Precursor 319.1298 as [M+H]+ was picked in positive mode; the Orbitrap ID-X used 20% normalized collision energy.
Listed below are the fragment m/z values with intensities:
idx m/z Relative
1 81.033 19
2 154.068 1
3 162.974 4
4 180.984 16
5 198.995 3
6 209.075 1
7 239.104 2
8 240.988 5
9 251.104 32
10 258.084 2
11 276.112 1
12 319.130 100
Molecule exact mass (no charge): 318.1229
The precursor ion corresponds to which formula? C17H15N6O+
Going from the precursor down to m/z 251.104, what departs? C4H4O
So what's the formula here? C17H14N6O
Predicted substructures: aniline nitrogen, benzene ring, furan, pyrimidine
Report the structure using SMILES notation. c1ccc(Nc2nc(NCc3ccco3)nc3nccnc23)cc1
